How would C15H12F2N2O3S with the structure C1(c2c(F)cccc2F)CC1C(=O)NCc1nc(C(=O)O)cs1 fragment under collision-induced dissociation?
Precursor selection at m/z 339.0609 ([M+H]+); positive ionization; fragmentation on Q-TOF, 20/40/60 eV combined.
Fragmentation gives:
≤ 5 %: 141.0127 | 5–30 %: 339.0613 321.0512 151.0366 141.9967 159.0235 | > 30 %: 181.0474 127.0365 153.0522 133.0459
